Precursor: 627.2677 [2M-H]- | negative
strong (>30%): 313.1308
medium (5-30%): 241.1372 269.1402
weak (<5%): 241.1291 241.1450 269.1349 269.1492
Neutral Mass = 314.1379
Formula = C16H18N4O3
Fragments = 313.1308 C16H17N4O3-; 269.1402 C15H17N4O-
Smiles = c1(C(=O)O)cn(-c2ccc(NC(=O)CC(C)C3CC3)cc2)nn1
Instrument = Bruker timsTOF Pro 2
Collision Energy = 20 eV
Ccs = 267.0
